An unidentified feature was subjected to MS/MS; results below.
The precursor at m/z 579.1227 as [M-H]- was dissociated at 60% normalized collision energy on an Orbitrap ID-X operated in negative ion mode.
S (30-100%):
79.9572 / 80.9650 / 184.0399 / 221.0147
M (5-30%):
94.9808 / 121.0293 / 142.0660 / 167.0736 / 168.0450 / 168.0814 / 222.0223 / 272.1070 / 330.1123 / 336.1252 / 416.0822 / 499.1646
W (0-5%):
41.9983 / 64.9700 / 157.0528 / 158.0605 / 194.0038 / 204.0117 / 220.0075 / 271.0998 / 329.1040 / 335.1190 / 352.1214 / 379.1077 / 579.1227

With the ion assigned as [M-H]-, the free molecule has mass 579.1227 + 1.0073 = 580.1300.
Of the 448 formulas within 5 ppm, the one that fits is C32H24N2O7S (-0.8 ppm, RDBE 22).
Fragment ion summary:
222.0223 C10H8NO3S-, loss of C22H15NO4
221.0147 C10H7NO3S-, loss of C22H16NO4
168.0450 C11H6NO-, loss of C21H17NO6S
142.0660 C10H8N-, loss of C22H15NO7S
121.0293 C7H5O2-, loss of C25H18N2O5S
80.9650 HO3S-, loss of C32H22N2O4
79.9572 O3S-, loss of C32H23N2O4; SO3 radical anion
Annotation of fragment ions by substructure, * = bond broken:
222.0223 *Nc1cccc2cccc(S(=O)(=O)O)c12
221.0147 *Nc1cccc2cccc(S(=O)(=O)O)c12
168.0450 *C(=O)Nc1cccc2cccc(*)c12
142.0660 *Nc1cccc2cccc(*)c12
Solution: DRI-C21045 (C32H24N2O7S), SMILES COC(=O)c1ccc(C(=O)Nc2ccc(-c3ccc(C(=O)Nc4cccc5cccc(S(=O)(=O)O)c45)cc3)cc2)cc1.
